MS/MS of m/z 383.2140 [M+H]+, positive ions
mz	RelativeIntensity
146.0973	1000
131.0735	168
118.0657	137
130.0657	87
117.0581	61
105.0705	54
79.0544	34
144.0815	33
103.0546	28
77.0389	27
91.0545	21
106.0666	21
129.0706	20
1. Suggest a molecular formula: C23H27FN2O2
2. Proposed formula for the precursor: C23H28FN2O2+
3. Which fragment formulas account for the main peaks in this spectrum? 131.0735 C9H9N+; 130.0657 C9H8N+; 118.0657 C8H8N+; 79.0544 C6H7+
4. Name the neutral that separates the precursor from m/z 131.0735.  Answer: C14H19FNO2
5. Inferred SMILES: CC(C(=O)NCC1(c2ccc(F)cc2)CCOCC1)N1CCc2ccccc21
6. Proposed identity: 2-(2,3-dihydro-1H-indol-1-yl)-N-{[4-(4-fluorophenyl)oxan-4-yl]methyl}propanamide
7. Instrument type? Bruker timsTOF Pro 2
8. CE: 60 eV
9. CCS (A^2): 193.1
